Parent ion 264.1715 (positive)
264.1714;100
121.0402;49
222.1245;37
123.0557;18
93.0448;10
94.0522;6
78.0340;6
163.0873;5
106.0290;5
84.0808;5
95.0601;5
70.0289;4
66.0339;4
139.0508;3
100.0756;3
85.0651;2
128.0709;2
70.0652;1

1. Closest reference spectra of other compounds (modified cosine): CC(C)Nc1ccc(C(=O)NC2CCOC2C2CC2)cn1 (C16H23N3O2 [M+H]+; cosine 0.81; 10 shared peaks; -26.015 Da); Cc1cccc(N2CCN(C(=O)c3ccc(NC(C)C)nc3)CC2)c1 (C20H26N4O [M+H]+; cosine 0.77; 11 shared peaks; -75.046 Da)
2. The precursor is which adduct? [M+H]+
3. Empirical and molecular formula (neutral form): C14H21N3O2
4. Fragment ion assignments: 222.1245 C11H16N3O2+; 123.0557 C6H7N2O+; 121.0402 C6H5N2O+; 94.0522 C5H6N2+; 93.0448 C5H5N2+
5. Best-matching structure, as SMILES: CC(C)Nc1ccc(C(=O)N2CCCC2CO)cn1
6. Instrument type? Bruker timsTOF Pro 2
7. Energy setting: stepped 20/40/60 eV
8. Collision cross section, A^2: 167.8
